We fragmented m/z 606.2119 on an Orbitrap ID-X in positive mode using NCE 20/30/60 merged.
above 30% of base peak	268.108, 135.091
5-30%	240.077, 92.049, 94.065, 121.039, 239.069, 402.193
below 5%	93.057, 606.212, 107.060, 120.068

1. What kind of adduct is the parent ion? [M+H]+
2. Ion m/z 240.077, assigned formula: C13H10N3O2+
3. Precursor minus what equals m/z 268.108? C17H14F4N2O
4. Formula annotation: C32H27F4N5O3
5. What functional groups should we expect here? amide, benzene ring, pyridine, pyrimidine, trifluoromethyl, aryl fluoride
6. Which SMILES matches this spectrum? CCOc1ccc(-n2c(C(C)N(Cc3cccnc3)C(=O)Cc3ccc(F)c(C(F)(F)F)c3)nc3ncccc3c2=O)cc1
